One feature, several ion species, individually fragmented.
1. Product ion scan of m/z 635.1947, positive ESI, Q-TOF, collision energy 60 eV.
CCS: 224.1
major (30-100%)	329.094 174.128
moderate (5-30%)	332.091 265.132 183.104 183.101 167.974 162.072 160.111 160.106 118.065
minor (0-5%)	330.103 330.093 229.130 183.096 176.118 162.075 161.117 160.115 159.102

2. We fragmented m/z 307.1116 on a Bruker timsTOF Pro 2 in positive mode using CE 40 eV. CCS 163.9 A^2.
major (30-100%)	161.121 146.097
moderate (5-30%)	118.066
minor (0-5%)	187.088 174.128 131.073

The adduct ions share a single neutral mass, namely 306.1027 from 635.1947 as [2M+Na]+; 306.1043 from 307.1116 as [M+H]+.
formula	C15H18N2O3S
fragments	from the [M+H]+ precursor, 161.121 C11H15N+; 146.097 C10H12N+; 131.073 C9H9N+; 118.066 C8H8N+
smiles	CC1(C)CCN(S(=O)(=O)Cc2ccon2)c2ccccc21
